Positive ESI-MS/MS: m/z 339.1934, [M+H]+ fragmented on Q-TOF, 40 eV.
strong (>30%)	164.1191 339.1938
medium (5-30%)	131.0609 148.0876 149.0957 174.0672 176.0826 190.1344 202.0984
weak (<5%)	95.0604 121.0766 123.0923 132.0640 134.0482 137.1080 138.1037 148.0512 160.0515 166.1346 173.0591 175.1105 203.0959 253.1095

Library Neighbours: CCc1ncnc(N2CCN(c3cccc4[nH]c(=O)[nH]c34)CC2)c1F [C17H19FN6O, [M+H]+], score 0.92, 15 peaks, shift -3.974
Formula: C18H22N6O
Fragments: 202.0984 C11H12N3O+, 190.1344 C11H16N3+, 176.0826 C9H10N3O+, 174.0672 C9H8N3O+, 164.1191 C9H14N3+, 148.0876 C8H10N3+, 131.0609 C8H7N2+, 121.0766 C7H9N2+
Smiles: CC(C)c1nccc(N2CCN(c3cccc4[nH]c(=O)[nH]c34)CC2)n1
